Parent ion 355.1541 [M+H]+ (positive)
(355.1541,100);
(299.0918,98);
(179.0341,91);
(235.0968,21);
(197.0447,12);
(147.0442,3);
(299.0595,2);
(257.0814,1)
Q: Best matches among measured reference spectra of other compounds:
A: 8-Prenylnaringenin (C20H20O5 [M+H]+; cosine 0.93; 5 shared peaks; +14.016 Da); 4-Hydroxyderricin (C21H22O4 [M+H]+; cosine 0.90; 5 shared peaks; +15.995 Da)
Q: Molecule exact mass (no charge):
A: 354.1467
Q: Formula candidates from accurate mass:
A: C12H24FN4O5P (0.0 ppm), C21H22O5 (+0.3 ppm), C14H25ClF2N4S (+3.3 ppm), C14H20ClFN8 (-4.3 ppm), C14H24F6OS (+4.6 ppm); 33 CHNOPSFCl formulas within 5 ppm
Q: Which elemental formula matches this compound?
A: C21H22O5
Q: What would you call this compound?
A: Isoxanthohumol(Sophora)
Q: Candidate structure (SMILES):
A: Oc1ccc(C2CC(=O)c3c(OC)cc(O)c(CC=C(C)C)c3O2)cc1
Q: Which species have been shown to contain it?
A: Humulus lupulus, Sophora flavescens and 1 more
Q: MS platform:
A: Orbitrap ID-X
Q: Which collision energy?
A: NCE 20
